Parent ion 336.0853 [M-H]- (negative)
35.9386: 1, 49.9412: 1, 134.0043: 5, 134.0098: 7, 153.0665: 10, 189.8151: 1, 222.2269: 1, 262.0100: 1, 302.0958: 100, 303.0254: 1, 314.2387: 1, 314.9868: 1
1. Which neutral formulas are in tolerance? C15H19N3O2S2 (+2.1 ppm), C15H14ClF2N5 (+5.9 ppm), C9H19ClF3N5OS (-7.5 ppm); 81 CHNOPSFCl formulas within 10 ppm
2. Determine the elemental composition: C15H19N3O2S2
3. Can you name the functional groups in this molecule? amide; thioether; benzene ring; thiazole
4. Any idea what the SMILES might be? c12ccccc1nc(CSCC(=O)NCC(=O)NC(C)C)s2
5. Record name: 2-{[(1,3-benzothiazol-2-yl)methyl]sulfanyl}-N-{[(propan-2-yl)carbamoyl]methyl}acetamide
6. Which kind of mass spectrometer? Bruker timsTOF Pro 2
7. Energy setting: 20/40/60 eV combined
8. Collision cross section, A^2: 191.3
